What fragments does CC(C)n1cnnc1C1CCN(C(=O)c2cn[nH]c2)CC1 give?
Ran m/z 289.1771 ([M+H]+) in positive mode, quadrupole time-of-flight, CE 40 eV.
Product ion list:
major (> 30 %)	95.024 / 153.114
moderate (5–30 %)	136.087 / 151.098 / 195.161
minor (≤ 5 %)	82.066 / 110.072 / 179.093
CCS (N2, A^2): 168.2
